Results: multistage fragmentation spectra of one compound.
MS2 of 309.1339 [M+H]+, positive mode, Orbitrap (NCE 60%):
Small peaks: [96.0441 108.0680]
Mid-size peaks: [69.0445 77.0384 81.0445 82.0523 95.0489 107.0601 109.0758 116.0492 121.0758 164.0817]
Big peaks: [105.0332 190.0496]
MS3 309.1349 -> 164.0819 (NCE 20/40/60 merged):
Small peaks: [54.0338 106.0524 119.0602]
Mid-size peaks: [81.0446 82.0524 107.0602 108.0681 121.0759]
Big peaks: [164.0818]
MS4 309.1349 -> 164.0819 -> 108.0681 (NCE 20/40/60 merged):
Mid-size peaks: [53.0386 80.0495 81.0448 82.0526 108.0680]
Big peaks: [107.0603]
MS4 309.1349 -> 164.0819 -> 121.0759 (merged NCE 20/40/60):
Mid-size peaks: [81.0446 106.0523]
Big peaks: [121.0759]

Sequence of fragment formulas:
C17H17N4O2+ -(C9H7NO)-> C8H10N3O+ -(C2H2NO)-> C6H8N2+
C17H17N4O2+ -(C9H7NO)-> C8H10N3O+ -(CHNO)-> C7H9N2+
formula: C17H16N4O2
smiles: O=C(c1cc(-c2ccccc2)on1)N1CC(Cn2ccnc2)C1
